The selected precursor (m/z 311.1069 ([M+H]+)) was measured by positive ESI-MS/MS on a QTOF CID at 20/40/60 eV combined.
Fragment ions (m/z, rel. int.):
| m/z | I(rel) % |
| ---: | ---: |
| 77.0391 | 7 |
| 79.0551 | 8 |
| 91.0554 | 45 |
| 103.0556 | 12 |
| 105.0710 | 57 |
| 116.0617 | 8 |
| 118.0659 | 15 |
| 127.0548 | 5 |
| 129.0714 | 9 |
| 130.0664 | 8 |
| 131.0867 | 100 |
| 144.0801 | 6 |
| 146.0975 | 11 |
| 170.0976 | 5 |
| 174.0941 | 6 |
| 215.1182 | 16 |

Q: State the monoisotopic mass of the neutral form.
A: 310.0987
Q: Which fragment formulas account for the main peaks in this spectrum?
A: 116.0617 C9H8+; 105.0710 C8H9+; 103.0556 C8H7+; 91.0554 C7H7+; 79.0551 C6H7+
Q: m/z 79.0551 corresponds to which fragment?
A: C6H7+
Q: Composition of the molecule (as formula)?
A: C14H18N2O4S
Q: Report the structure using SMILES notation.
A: COCc1ccccc1CS(=O)(=O)Nc1onc(C)c1C
